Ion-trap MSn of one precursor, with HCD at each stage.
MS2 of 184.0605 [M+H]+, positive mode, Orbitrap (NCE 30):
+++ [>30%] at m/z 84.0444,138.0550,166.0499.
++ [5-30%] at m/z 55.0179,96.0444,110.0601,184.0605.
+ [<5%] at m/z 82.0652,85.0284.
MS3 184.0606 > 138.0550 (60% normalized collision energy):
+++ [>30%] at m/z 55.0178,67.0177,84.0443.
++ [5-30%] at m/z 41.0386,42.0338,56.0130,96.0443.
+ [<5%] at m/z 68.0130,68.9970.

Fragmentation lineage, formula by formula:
C8H10NO4+ -(CH2O2)-> C7H8NO2+
Q: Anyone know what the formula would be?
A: C8H9NO4
Q: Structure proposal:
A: Cc1cc(O)cc(=O)n1CC(=O)O
